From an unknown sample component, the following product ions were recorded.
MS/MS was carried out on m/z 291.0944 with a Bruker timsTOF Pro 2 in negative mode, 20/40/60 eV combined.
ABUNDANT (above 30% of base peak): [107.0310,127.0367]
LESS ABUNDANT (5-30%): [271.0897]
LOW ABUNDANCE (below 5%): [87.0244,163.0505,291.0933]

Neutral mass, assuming [M-H]-: 291.0944 + 1.0073 = 292.1017 Da.
Taking C15H14F2N2O2 from the 39 candidates at 10 ppm (-2.3 ppm error, RDBE 9).
Fragment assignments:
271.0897 C15H12FN2O2-, loss of hydrogen fluoride (FH)
127.0367 C7H5F2-, loss of C8H8N2O2
87.0244 C7H3-, loss of C8H10F2N2O2
Each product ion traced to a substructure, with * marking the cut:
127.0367 *Cc1cc(F)ccc1F
Solution: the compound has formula C15H14F2N2O2 and SMILES Cc1cc(=O)n(C)cc1NC(=O)Cc1cc(F)ccc1F.
